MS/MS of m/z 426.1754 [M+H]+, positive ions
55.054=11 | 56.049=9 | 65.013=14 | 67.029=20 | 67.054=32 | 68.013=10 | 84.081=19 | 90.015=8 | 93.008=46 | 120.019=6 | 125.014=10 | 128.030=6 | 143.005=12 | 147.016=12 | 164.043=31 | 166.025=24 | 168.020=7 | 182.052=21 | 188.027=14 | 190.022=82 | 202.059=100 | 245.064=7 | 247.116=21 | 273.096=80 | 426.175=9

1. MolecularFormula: C19H22F3N5O3
2. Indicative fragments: 84.081 = tetrahydropyridinium (piperidine type)
3. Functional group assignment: methoxy, urea, benzene ring, piperidine, pyrimidine, trifluoromethyl
4. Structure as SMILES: COc1ccc(NC(=O)N2CCC(Nc3cc(C(F)(F)F)ncn3)CC2)cc1OC
5. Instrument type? Orbitrap ID-X, MSn scans merged into one pseudo-MS2
6. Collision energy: merged NCE 20/30/40/60
